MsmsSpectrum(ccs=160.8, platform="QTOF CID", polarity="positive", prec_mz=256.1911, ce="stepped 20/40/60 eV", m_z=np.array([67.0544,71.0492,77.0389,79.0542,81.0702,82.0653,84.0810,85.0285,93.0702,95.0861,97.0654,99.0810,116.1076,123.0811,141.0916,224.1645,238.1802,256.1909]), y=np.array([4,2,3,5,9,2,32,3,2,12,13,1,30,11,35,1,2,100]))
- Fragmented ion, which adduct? [M+H]+
- Monoisotopic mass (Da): 255.1834
- Formula: C14H25NO3
- Putative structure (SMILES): COC1CCN(C(=O)CCC2CCCCO2)CC1
